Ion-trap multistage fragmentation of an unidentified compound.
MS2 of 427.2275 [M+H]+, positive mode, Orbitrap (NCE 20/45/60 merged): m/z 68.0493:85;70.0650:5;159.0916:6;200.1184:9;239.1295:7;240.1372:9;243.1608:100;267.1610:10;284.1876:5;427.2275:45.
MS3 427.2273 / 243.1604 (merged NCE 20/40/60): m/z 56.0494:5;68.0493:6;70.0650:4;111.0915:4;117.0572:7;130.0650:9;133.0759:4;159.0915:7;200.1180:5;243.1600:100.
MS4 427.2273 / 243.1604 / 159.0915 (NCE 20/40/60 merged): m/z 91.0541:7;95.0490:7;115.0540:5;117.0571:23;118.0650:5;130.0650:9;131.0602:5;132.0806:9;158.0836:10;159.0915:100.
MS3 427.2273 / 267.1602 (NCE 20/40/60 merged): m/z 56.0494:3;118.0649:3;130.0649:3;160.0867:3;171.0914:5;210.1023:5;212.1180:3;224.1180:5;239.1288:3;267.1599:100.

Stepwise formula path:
C22H31N6OS+, minus C8H12N2OS gives C14H19N4+, minus C4H8N2 gives C10H11N2+
C22H31N6OS+, minus C6H12N2OS gives C16H19N4+
Neutral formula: C22H30N6OS
Class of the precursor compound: Amino acids, peptides, and analogues
Structure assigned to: Teneligliptin
What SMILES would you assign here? Cc1cc(N2CCN(C3CNC(C(=O)N4CCSC4)C3)CC2)n(-c2ccccc2)n1
